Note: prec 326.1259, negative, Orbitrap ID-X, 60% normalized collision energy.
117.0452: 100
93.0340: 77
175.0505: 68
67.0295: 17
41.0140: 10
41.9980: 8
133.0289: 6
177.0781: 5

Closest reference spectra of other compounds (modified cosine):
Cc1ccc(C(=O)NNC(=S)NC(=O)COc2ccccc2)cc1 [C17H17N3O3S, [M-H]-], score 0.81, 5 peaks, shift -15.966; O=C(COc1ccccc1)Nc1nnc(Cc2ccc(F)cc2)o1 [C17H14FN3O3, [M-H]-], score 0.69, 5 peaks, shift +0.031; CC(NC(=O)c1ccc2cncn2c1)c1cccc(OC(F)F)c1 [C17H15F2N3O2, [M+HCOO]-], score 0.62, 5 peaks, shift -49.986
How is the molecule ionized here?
[M-H]-
Predicted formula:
C16H17N5O3
Any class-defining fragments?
41.9980 = cyanate
Which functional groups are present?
amide; benzene ring; pyrazole
Q: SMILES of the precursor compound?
CC(C)n1nccc1-c1nnc(NC(=O)COc2ccccc2)o1
